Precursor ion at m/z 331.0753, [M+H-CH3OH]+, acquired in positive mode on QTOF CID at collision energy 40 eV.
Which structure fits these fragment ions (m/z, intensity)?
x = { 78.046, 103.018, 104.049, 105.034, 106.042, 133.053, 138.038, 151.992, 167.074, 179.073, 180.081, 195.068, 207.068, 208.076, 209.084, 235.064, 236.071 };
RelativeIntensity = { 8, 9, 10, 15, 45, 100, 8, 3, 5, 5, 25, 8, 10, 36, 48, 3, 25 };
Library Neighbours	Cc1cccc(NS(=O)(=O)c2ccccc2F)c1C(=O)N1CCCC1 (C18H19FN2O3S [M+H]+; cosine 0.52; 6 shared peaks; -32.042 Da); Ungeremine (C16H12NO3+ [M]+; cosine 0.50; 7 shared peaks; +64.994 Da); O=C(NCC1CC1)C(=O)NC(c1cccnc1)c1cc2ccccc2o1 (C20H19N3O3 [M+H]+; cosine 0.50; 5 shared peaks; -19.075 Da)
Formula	C17H18N2O5S
Fragments	133.053 C8H7NO+, 106.042 C7H6O+, 105.034 C7H5O+
Rdbe	10
Smiles	CNC(=O)c1ccc(S(=O)(=O)Nc2cccc(C)c2C(=O)OC)cc1
